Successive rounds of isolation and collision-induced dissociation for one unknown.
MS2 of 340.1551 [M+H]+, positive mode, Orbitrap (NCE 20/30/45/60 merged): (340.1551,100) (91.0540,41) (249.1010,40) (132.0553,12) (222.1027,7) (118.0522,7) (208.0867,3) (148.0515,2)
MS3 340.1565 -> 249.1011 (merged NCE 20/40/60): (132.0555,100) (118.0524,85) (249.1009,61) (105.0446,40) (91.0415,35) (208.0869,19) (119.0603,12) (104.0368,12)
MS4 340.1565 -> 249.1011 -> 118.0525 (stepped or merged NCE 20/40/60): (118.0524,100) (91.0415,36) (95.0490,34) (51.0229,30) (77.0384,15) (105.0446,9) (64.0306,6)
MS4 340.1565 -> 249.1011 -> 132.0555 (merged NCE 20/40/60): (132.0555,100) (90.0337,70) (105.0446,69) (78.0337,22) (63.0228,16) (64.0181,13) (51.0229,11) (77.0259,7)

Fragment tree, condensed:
C21H18N5+ -(C7H7)-> C14H11N5+
Empirical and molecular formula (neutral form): C21H17N5
Structure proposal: c1ccc(Cn2c3ccccc3n3c(Nc4ccccc4)nnc23)cc1
